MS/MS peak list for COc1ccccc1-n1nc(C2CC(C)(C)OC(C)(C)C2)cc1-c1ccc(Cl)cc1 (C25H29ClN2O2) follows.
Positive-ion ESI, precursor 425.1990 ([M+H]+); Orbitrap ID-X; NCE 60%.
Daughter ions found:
m/e|Abund|label
91.054|157|C7H7+
94.065|363|
95.073|340|
107.073|188|
125.015|177|C7H6Cl+
191.073|211|
193.089|377|
214.042|180|
215.119|298|C13H15N2O+
218.074|147|
228.058|194|C14H11ClN+
229.029|178|
244.053|1000|C14H11ClNO+
257.060|307|
259.064|158|C14H12ClN2O+
311.095|185|C18H16ClN2O+
321.079|193|C19H14ClN2O+
335.096|480|C20H16ClN2O+
336.101|135|
351.127|605|C21H20ClN2O+
